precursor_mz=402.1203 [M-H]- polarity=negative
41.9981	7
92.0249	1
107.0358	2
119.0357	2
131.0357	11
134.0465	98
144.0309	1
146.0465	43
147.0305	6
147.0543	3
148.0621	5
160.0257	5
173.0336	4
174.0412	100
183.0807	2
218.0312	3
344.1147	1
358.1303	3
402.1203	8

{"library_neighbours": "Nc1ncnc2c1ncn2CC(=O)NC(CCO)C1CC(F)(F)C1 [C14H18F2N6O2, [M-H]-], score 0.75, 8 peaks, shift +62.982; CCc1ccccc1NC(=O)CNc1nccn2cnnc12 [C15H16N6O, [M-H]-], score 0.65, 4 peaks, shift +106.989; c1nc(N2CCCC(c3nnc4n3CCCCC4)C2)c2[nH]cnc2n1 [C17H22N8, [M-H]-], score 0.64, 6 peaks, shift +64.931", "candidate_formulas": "C19H25ClF2NO2P (-0.9 ppm), C21H17N5O4 (-1.2 ppm), C22H13N9 (-4.5 ppm), C11H23F5N3O5P (-4.9 ppm); 73 CHNOPSFCl formulas within 5 ppm", "formula": "C21H17N5O4", "fragments": "174.0412 C7H4N5O-, 173.0336 C7H3N5O-, 160.0257 C6H2N5O-, 147.0305 C6H3N4O-, 131.0357 C6H3N4-, 41.9981 CNO-", "diagnostic_ions": "41.9981 = cyanate", "groups": "carboxylic acid; carbamate; benzene ring; imidazole; pyrimidine", "smiles": "O=C(O)Cn1cnc2c(NC(=O)OC(c3ccccc3)c3ccccc3)ncnc21", "instrument": "Orbitrap ID-X", "collision_energy": "NCE 20/30/60 merged"}
